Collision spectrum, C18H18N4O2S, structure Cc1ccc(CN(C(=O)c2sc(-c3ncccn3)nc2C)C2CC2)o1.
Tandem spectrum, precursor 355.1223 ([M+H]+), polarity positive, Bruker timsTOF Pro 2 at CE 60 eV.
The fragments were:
70.995|308; 72.002|88; 73.010|49; 79.029|114 "C4H3N2+"; 95.049|337 "C6H7O+"; 106.040|999; 123.001|212; 134.071|61; 136.009|309; 158.072|48; 176.028|189 "C8H6N3S+"; 177.035|189; 178.043|245 "C8H8N3S+"; 190.043|263; 191.051|172; 202.043|48; 203.039|52 "C9H7N4S+"; 204.023|98 "C9H6N3OS+"; 204.060|604; 245.049|141 "C11H9N4OS+"
